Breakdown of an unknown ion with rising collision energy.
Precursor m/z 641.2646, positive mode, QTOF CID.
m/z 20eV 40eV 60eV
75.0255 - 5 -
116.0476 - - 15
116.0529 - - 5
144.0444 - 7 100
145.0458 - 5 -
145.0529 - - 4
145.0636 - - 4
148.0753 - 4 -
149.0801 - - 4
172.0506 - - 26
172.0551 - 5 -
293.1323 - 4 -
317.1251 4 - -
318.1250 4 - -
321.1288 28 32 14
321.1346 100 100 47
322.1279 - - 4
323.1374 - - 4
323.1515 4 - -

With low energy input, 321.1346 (C18H17N4O2+) is the prominent product ion; with high energy input, 144.0444 (C9H6NO+) is.
- Adduct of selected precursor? [2M+H]+
- Which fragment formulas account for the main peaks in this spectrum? 321.1346 C18H17N4O2+, 172.0506 C9H6N3O+, 144.0444 C9H6NO+, 116.0476 C8H6N+
- What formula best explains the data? C18H16N4O2
- Best-matching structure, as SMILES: N1(C(=O)c2cccc(-n3ccnn3)c2)CCCc2cccc(O)c21
